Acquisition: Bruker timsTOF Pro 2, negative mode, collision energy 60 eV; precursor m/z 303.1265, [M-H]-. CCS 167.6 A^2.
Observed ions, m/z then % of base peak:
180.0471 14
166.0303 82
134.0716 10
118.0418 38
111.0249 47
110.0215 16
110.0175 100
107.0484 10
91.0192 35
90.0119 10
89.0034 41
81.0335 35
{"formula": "C15H17FN4O2", "fragments": "134.0716 C7H8N3-; 111.0249 C6H4FO-; 91.0192 C6H3O-; 89.0034 C6HO-; 81.0335 C5H5O-", "rdbe": "9", "groups": "amide; methoxy; benzene ring; piperidine; aryl fluoride", "name": "1-(4-fluoro-3-methoxybenzoyl)-2-(1H-1,2,4-triazol-3-yl)piperidine", "smiles": "COc1cc(C(=O)N2CCCCC2c2nc[nH]n2)ccc1F"}
